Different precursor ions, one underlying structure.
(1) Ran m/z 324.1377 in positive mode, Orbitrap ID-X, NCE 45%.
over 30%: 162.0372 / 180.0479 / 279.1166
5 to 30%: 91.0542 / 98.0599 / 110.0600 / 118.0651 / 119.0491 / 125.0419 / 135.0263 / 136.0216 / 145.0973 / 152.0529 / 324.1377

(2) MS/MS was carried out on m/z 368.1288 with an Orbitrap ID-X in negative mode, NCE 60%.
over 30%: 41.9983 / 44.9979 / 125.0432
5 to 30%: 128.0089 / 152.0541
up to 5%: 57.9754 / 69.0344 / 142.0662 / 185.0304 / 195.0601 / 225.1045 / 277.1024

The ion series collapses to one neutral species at 323.1304 from 324.1377 as [M+H]+, 323.1306 from 368.1288 as [M+HCOO]-.
Which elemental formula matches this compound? C15H21N3O3S
Fragment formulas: from the [M+H]+ precursor, 279.1166 C14H19N2O2S+; 180.0479 C9H10NOS+; 162.0372 C9H8NS+; 152.0529 C8H10NS+; 135.0263 C8H7S+
Which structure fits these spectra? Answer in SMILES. NC(=O)C1(O)CCN(C(=O)c2scnc2C2CCCC2)CC1
